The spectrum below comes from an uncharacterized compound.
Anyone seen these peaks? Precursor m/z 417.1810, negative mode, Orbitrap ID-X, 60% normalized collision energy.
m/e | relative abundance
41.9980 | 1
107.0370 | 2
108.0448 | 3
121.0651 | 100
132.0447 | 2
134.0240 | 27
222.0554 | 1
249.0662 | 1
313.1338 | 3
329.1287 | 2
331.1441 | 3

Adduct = [M-H]-
Formula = C25H26N2O4
Smiles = CCOc1ccccc1NC(=O)c1cccc(NC(=O)COc2c(C)cccc2C)c1
Name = 3-{[(2,6-dimethylphenoxy)acetyl]amino}-N-(2-ethoxyphenyl)benzamide
